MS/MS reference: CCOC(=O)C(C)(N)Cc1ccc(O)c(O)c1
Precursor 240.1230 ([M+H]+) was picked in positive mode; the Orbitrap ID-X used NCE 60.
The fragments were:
strong (>30%): 103.0546 131.0497
medium (5-30%): 56.0496 93.0338 111.0445 121.0653 123.0446 166.0872
